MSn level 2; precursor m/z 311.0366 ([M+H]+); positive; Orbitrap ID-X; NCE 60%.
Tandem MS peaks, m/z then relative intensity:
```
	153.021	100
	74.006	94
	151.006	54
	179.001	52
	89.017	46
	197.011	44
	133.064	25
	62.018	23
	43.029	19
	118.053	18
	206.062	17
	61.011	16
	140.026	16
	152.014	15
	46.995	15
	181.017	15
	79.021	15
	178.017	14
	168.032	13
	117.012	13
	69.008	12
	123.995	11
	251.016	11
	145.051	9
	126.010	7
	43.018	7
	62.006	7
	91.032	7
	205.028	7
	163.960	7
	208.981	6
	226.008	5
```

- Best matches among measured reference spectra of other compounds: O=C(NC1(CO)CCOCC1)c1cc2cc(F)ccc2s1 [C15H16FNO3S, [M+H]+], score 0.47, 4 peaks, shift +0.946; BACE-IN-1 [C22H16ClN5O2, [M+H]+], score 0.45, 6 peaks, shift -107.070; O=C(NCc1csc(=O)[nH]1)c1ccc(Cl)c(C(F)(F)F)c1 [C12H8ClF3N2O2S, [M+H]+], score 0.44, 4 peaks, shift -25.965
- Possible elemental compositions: C6H10ClF3N4O5 (+0.5 ppm), C12H11ClN4O2S (+0.6 ppm), C17H10O4S (-2.1 ppm); 42 CHNOPSFCl formulas within 5 ppm
- Molecular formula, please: C12H11ClN4O2S
- PRECURSOR_FORMULA: C12H12ClN4O2S+
- Determine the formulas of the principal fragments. 251.016 C10H8ClN4S+; 205.028 C9H6ClN4+; 178.017 C8H5ClN3+; 140.026 C7H7ClN+; 126.010 C6H5ClN+; 123.995 C6H3ClN+; 46.995 CH3S+; 43.018 C2H3O+
- Assigned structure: CSc1nc(=O)c(-c2cc(Cl)ccc2NC(C)=O)n[nH]1
